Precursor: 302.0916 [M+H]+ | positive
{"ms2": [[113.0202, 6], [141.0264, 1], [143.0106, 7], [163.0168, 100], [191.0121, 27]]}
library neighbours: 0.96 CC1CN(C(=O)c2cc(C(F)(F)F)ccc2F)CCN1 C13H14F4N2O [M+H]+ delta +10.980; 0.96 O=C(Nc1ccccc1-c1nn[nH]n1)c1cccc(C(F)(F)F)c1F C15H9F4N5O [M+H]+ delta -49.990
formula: C13H11F4N3O
fragments: 191.0121 C8H3F4O+, 163.0168 C7H3F4+, 143.0106 C7H2F3+
smiles: CN(C(=O)c1cc(C(F)(F)F)ccc1F)c1cnn(C)c1
instrument: Bruker timsTOF Pro 2
collision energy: 60 eV
ccs: 168.8
